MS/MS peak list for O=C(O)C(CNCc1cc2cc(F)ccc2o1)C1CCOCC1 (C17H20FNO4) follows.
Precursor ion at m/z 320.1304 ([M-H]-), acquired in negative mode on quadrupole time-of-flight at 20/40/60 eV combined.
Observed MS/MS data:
115.018 8 C8H3O-
122.097 4 C8H12N-
135.025 82 C8H4FO-
137.040 3 C8H6FO-
143.071 7 C7H11O3-
152.108 3 C9H14NO-
164.052 6 C9H7FNO-
166.087 2 C9H12NO2-
276.141 25 C16H19FNO2-
302.120 4 C17H17FNO3-
320.130 100 C17H19FNO4-
Ion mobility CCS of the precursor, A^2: 181.8
